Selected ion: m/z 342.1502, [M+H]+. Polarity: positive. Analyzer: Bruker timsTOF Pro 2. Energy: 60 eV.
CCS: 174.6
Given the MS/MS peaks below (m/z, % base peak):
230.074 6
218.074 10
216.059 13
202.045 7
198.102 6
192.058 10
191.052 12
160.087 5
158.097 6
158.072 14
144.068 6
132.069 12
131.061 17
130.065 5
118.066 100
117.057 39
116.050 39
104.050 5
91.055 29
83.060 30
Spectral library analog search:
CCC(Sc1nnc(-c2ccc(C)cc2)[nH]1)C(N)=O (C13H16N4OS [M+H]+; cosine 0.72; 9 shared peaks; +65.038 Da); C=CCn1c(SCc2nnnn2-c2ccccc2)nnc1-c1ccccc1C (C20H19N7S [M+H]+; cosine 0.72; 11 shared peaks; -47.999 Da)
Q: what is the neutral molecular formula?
C16H19N7S
m/z 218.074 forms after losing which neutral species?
C5H8N4
What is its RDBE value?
11
What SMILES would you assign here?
C=CCn1c(SC(C)c2nnnn2C)nnc1-c1ccccc1C
